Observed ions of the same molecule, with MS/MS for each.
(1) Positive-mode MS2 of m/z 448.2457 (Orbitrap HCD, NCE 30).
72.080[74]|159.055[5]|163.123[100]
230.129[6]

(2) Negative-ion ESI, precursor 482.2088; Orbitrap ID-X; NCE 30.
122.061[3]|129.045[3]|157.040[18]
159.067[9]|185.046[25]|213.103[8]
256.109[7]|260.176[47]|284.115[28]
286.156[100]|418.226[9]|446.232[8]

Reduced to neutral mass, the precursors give 447.2384 from 448.2457 as [M+H]+; 447.2394 from 482.2088 as [M+Cl]-.
Molecular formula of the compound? C24H29N7O2
Assign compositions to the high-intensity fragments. from the [M+H]+ precursor, 230.129 C13H16N3O+, 163.123 C10H15N2+, 159.055 C9H7N2O+, 72.080 C4H10N+
In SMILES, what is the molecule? N(C(=O)C(CCC)NC(=O)Cc1ccc(-n2cnnn2)cc1)c1cccc(N2CCCC2)c1
